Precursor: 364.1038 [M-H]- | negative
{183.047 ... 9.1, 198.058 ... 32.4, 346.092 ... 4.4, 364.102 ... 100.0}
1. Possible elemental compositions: C10H20Cl2F3N7 (+0.4 ppm), C18H23NO3S2 (-2.4 ppm), C12H22F3NO6S (-2.5 ppm); 51 CHNOPSFCl formulas within 5 ppm
2. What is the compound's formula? C18H23NO3S2
3. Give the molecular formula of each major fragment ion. 346.092 C18H20NO2S2-; 198.058 C9H12NO2S-; 183.047 C9H11O2S-
4. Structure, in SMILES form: Cc1cc(C)c(S(=O)(=O)NCC2(O)CCCc3sccc32)cc1C
5. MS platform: Orbitrap ID-X
6. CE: 20% (normalized)
